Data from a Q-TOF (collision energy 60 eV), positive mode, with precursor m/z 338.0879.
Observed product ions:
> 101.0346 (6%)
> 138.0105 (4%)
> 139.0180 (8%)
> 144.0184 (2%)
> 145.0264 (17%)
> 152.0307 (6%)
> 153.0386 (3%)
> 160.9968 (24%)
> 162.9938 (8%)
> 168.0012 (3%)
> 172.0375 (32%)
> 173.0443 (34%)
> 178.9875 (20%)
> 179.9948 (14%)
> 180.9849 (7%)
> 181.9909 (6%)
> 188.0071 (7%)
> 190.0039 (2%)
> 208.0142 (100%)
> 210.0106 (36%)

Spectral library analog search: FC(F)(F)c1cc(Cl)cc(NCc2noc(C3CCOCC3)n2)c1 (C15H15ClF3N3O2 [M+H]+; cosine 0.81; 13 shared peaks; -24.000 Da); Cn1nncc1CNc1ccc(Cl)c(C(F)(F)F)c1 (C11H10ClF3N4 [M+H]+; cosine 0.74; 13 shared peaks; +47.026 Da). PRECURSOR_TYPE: [M+H]+. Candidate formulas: C13H15ClF3N3O2 (+0.4 ppm), C9H16FN7O2S2 (+4.5 ppm), C10H17FN5O3PS (+9.6 ppm); 81 CHNOPSFCl formulas within 10 ppm. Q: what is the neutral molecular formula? C13H15ClF3N3O2. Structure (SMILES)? O=C(NC(=O)CNc1ccc(Cl)c(C(F)(F)F)c1)NC(C)C.
